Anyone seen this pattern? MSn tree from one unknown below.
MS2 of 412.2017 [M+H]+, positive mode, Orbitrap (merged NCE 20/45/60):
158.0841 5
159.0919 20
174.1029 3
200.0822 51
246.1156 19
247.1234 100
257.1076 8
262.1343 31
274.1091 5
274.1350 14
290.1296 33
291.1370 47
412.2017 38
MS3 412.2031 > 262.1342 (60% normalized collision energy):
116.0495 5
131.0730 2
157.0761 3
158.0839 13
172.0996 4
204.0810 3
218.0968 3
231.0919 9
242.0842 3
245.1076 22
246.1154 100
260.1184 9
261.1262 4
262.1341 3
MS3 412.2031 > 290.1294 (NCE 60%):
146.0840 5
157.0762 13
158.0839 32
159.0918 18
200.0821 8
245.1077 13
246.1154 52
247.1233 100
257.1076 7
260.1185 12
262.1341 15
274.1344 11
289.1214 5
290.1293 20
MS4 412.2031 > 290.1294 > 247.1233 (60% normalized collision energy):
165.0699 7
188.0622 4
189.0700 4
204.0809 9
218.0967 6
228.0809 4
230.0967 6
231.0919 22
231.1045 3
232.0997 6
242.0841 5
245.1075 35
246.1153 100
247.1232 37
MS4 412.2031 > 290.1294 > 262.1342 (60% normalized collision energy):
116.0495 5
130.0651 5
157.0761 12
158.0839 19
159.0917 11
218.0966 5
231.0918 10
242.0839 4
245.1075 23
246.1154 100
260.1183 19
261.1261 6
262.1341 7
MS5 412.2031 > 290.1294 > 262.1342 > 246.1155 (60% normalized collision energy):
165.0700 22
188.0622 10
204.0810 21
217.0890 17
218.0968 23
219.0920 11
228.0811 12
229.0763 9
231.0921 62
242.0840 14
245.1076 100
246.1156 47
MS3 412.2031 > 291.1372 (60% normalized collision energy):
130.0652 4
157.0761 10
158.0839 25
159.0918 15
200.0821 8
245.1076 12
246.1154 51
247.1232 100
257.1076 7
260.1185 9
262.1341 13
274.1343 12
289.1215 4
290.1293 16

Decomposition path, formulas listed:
C26H26N3O2+ -(C9H10O2)-> C17H16N3+
C26H26N3O2+ -(C8H10O)-> C18H16N3O+ -(CHNO)-> C17H15N2+
C26H26N3O2+ -(C8H10O)-> C18H16N3O+ -(CO)-> C17H16N3+ -(H2N)-> C17H14N2+
Formula	C26H25N3O2
Class	Quinolines and derivatives / Aminoquinolines and derivatives
Smiles	CCc1ccc(OCc2ccccc2C(=O)Nc2ccc3nc(C)cc(N)c3c2)cc1
